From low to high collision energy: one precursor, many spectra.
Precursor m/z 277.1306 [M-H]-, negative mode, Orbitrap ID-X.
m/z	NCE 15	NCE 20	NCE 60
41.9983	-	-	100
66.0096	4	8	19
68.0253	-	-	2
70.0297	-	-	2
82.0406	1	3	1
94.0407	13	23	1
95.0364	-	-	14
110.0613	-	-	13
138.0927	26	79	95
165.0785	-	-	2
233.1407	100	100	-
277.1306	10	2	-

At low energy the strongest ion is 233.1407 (C12H17N4O-), but at high energy 41.9983 (CNO-) outgrows it.
Main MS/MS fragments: 233.1407 C12H17N4O-; 138.0927 C8H12NO-; 110.0613 C6H8NO-; 95.0364 C3H3N4-; 94.0407 C4H4N3-; 66.0096 C2N3-; 41.9983 CNO-
Empirical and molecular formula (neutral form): C13H18N4O3
Annotation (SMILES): Cn1ncc(CNC(=O)C2(C(=O)O)CC3(CCC3)C2)n1
